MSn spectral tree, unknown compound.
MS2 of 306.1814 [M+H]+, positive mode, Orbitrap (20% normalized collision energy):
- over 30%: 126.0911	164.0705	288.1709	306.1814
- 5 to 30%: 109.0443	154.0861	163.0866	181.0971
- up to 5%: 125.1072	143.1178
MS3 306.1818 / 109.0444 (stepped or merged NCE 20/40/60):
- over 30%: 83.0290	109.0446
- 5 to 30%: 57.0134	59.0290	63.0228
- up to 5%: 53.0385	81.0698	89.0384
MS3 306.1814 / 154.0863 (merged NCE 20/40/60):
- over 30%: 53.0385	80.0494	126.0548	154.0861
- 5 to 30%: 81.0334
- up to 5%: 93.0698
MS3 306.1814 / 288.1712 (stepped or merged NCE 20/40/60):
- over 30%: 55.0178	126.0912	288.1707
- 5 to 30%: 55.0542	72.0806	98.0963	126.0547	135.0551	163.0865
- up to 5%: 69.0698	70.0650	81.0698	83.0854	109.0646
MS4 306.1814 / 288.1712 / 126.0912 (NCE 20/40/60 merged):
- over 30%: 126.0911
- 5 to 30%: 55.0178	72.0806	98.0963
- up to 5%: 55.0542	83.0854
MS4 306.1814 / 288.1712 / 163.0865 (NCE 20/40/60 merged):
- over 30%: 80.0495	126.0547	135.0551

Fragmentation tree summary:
C16H24N3O3+, minus C8H12N2O gives C8H12NO2+
C16H24N3O3+, minus H2O gives C16H22N3O2+, minus C9H10N2O gives C7H12NO+
C16H24N3O3+, minus H2O gives C16H22N3O2+, minus C7H11NO gives C9H11N2O+
formula: C16H23N3O3
smiles: CCOc1cccc(CC(=O)NC2CCC(=O)NC2(C)C)n1
